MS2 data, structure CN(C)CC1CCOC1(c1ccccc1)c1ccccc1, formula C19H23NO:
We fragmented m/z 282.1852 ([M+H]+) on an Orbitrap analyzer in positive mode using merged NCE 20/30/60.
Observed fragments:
DOMINANT (above 30% of base peak): m/z 58.065, 282.186
INTERMEDIATE (5-30%): m/z 55.054, 105.033, 183.081
MINOR (below 5%): m/z 91.054
